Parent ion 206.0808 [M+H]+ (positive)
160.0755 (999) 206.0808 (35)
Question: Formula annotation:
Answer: C11H11NO3
Question: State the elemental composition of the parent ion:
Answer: C11H12NO3+
Question: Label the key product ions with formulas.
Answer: 160.0755 C10H10NO+
Question: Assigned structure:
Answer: CC(C(=O)O)N1Cc2ccccc2C1=O
Question: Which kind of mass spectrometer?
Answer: Orbitrap ID-X
Question: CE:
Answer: NCE 20
